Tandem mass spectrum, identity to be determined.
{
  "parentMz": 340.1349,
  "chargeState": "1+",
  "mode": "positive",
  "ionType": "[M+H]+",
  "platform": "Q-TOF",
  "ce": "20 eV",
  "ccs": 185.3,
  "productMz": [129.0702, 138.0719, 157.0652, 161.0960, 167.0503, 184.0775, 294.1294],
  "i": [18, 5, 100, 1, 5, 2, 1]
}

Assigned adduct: [M+H]+. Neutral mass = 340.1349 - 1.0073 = 339.1276 Da.
Mass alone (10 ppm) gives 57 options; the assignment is C20H18FNO3, error +1.6 ppm, RDBE 12.
With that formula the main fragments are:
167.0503 C9H8FO2+, loss of C11H11NO
157.0652 C11H9O+, loss of C9H10FNO2
138.0719 C8H9FN+, loss of C12H10O3
129.0702 C10H9+, loss of C10H10FNO3
Give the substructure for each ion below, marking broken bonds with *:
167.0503 *C(C(=O)O)c1ccc(F)c(C)c1
157.0652 *C(=O)C1C2Cc3ccccc3C21
138.0719 *NC(*)c1ccc(F)c(C)c1
129.0702 *C1C2Cc3ccccc3C12
Note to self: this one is c1ccc2c(c1)CC1C(C(=O)NC(C(=O)O)c3ccc(F)c(C)c3)C21, C20H18FNO3.
